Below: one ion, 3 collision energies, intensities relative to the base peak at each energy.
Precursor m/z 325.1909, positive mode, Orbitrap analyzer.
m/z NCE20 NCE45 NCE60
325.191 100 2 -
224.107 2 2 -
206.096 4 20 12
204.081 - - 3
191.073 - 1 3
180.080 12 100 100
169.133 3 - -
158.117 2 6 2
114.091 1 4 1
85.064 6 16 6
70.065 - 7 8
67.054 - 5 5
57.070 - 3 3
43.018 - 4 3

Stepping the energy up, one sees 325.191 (C20H25N2O2+) lose its lead to 180.080 (C13H10N+).
ADDUCT: [M+H]+
FRAGMENTS: 206.096 C15H12N+; 180.080 C13H10N+; 85.064 C5H9O+
FORMULA: C20H24N2O2
SMILES: OC(CNCC1CCCO1)Cn1c2ccccc2c2ccccc21
